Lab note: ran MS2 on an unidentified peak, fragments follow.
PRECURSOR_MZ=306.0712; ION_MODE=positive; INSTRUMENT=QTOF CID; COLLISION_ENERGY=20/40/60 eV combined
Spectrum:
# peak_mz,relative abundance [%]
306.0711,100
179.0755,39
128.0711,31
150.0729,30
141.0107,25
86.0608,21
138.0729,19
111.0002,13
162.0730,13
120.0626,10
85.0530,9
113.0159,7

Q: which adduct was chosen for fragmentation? [M+H]+. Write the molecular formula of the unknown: C13H14ClF2NO3. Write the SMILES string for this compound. O=C(COc1ccc(Cl)cc1)N1CCC(O)(C(F)F)C1.
